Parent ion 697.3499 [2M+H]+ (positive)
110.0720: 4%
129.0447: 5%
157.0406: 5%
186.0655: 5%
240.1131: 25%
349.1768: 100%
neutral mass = 348.1699
formula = C19H20N6O
smiles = CN(c1cccnn1)C1CCN(C(=O)c2cnc3ccccc3n2)CC1
instrument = Bruker timsTOF Pro 2
collision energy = 20/40/60 eV combined
ccs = 248.6
